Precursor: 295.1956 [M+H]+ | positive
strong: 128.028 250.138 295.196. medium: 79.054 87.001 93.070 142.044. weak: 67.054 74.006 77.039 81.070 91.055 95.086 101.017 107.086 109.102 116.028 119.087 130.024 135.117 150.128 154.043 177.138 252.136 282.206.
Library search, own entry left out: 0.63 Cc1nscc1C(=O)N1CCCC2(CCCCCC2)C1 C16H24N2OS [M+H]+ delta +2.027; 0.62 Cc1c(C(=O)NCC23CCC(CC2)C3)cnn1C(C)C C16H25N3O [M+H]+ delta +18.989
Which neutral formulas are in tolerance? C15H26N4S (+1.7 ppm), C14H28ClFN2O (+3.1 ppm), C14H31ClN2S (-4.5 ppm), C12H24F2N4O2 (+5.4 ppm), C11H26N4O5 (-6.8 ppm); 13 CHNOPSFCl formulas within 10 ppm
What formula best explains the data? C15H26N4S
Key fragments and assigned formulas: 250.138 C13H20N3S+; 142.044 C5H8N3S+; 128.028 C4H6N3S+; 101.017 C3H5N2S+; 93.070 C7H9+; 87.001 C2H3N2S+; 79.054 C6H7+; 77.039 C6H5+
Annotated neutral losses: C2H7N (dimethylamine or ethylamine) to 250.138
Connectivity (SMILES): Cc1nsc(N2CCC3(CCC(N(C)C)CC3)CC2)n1
Instrument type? Bruker timsTOF Pro 2
Which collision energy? stepped 20/40/60 eV
CCS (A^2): 181.1
